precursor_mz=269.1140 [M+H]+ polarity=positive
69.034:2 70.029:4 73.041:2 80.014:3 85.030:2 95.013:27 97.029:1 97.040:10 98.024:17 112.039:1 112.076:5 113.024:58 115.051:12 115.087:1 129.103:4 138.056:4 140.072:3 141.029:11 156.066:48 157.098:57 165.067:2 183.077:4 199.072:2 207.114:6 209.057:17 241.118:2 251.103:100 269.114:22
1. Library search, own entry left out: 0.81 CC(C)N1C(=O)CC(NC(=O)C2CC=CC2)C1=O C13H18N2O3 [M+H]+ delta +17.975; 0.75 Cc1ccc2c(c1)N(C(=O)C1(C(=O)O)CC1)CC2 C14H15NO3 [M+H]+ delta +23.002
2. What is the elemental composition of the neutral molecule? C12H16N2O5
3. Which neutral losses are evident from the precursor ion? H2O (water) to 251.103
4. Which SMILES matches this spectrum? CC(C)N1C(=O)CC(NC(=O)C2(C(=O)O)CC2)C1=O
5. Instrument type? Bruker timsTOF Pro 2
6. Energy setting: stepped 20/40/60 eV
7. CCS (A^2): 160.5
